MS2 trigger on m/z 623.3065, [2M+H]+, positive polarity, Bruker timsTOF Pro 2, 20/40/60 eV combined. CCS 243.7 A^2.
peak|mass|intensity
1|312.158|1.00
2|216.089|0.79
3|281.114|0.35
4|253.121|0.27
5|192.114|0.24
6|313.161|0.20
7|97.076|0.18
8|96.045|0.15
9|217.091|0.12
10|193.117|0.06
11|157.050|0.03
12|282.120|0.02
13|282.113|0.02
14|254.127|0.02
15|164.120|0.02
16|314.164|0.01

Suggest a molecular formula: C15H17N7O
Functional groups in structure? lactam, nitrile, pyrazole
Structure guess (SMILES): Cc1c(C2C(Nc3ccc(C#N)nn3)CC(=O)N2C)cnn1C
